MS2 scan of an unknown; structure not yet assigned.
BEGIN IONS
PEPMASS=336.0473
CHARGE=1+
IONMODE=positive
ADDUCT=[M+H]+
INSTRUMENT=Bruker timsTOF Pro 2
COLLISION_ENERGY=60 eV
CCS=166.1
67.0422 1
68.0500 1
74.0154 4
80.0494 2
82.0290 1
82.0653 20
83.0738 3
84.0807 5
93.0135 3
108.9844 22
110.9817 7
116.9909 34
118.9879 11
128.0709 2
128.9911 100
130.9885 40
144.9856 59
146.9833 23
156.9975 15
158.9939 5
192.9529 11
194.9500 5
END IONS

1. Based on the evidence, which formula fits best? C13H15ClFNO4S
2. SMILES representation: c1(Cl)ccc(S(=O)(=O)N2CCC(C(=O)OC)CC2)c(F)c1
